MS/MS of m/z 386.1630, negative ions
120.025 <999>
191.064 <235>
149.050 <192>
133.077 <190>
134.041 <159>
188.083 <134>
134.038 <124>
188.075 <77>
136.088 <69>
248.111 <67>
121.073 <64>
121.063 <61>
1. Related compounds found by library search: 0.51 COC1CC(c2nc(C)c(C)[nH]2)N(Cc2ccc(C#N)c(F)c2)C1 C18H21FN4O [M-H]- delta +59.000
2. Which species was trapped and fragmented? [M+HCOO]-
3. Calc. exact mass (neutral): 341.1652
4. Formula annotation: C18H20FN5O
5. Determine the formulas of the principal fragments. 149.050 C8H6FN2-; 133.077 C8H9N2-; 120.025 C7H3FN-
6. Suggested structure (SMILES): CN1C(=O)CCC(NCc2ccc(C#N)c(F)c2)C1c1ccnn1C
7. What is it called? 2-fluoro-4-({[(2R,3R)-1-methyl-2-(1-methyl-1H-pyrazol-5-yl)-6-oxopiperidin-3-yl]amino}methyl)benzonitrile
8. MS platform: Bruker timsTOF Pro 2
9. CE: 40 eV
10. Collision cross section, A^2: 189.8
